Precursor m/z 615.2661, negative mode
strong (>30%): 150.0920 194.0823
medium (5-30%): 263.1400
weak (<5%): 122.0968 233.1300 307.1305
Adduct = [2M-H]-
Formula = C15H20N2O5
Precursor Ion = C30H39N4O10-
Smiles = CC(C)Cc1cc(C(=O)N2CCOCC2C(=O)O)cc(O)n1
Instrument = Bruker timsTOF Pro 2
Collision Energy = 60 eV
Ccs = 234.4
